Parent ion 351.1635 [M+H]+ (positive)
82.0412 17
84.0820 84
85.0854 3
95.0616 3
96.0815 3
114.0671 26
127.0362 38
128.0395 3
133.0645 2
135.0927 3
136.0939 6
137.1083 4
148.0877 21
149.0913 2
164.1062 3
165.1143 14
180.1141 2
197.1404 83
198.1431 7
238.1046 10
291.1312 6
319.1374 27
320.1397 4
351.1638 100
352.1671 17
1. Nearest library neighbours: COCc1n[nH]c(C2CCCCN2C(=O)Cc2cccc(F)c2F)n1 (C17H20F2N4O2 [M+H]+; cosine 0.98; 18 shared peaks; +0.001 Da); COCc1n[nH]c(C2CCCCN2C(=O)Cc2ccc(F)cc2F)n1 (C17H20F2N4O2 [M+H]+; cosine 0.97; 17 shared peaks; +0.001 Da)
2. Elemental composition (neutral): C17H20F2N4O2
3. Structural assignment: COCc1n[nH]c(C2CCCCN2C(=O)Cc2cc(F)ccc2F)n1
4. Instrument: Bruker timsTOF Pro 2
5. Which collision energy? 20/40/60 eV combined
6. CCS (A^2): 178.9
